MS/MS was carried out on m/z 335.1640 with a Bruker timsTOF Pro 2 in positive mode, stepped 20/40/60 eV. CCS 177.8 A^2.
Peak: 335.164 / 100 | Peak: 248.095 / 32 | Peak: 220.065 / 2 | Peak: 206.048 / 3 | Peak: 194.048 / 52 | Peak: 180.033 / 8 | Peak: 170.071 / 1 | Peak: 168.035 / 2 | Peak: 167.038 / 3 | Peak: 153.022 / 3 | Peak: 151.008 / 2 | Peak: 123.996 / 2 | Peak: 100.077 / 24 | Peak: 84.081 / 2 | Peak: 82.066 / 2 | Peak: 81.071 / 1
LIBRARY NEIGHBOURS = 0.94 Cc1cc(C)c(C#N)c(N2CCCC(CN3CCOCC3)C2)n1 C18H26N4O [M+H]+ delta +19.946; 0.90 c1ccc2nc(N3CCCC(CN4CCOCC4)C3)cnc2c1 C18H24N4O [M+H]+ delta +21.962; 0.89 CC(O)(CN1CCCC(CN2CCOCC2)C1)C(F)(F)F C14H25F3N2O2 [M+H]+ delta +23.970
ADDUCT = [M+H]+
FORMULA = C17H23ClN4O
RDBE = 8
GROUPS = alcohol, tertiary amine, nitrile, pyridine, piperidine, pyrrolidine, aryl chloride
SMILES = Cc1nc(N2CCCC(CN3CCC(O)C3)C2)c(Cl)cc1C#N
